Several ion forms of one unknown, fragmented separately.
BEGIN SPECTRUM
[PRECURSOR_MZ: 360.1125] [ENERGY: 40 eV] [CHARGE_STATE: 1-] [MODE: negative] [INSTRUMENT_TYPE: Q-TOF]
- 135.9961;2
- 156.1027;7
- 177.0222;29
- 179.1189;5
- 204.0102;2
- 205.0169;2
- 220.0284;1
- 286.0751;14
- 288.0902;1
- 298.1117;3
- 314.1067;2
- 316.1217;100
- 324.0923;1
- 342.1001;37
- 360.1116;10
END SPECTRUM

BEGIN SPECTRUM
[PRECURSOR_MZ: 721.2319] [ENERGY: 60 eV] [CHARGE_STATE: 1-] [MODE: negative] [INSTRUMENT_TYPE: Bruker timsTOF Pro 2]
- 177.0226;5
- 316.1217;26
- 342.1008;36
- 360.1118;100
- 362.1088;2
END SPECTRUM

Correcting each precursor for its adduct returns 361.1198 from 360.1125 as [M-H]-; 361.1196 from 721.2319 as [2M-H]-.
1. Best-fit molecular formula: C18H20ClN3O3
2. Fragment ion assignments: from the [M-H]- precursor, 342.1001 C18H17ClN3O2-, 316.1217 C17H19ClN3O-, 286.0751 C15H13ClN3O-, 177.0222 C9H6ClN2-, 156.1027 C8H14NO2-
3. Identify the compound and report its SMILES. O=C(O)CCC1CCCN(C(=O)c2cc(-c3ccc(Cl)cc3)[nH]n2)C1
4. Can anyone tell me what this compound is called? 3-{1-[5-(4-chlorophenyl)-1H-pyrazole-3-carbonyl]piperidin-3-yl}propanoic acid
